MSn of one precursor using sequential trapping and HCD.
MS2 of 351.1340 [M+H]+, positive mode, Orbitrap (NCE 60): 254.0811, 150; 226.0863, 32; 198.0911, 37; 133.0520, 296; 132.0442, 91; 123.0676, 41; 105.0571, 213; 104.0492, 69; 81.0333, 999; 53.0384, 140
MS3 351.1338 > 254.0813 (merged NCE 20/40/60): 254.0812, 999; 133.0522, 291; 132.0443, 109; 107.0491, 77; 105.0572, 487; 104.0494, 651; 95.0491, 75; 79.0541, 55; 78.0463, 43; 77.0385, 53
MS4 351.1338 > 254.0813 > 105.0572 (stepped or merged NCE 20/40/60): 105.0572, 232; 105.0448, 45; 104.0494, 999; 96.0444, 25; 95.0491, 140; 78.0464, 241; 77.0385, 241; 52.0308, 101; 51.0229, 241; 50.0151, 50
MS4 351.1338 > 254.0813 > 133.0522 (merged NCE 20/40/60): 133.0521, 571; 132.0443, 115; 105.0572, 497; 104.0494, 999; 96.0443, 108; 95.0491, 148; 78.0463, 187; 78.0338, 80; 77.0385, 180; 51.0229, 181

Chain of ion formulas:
C20H19N2O4+ -(C5H7NO)-> C15H12NO3+ -(C8H5O3)-> C7H7N+
C20H19N2O4+ -(C5H7NO)-> C15H12NO3+ -(C7H5O2)-> C8H7NO+
FORMULA: C20H18N2O4
NAME: N-(2-furylmethyl)-3-[(phenoxyacetyl)amino]benzamide
SMILES: O=C(COc1ccccc1)Nc1cccc(C(=O)NCc2ccco2)c1
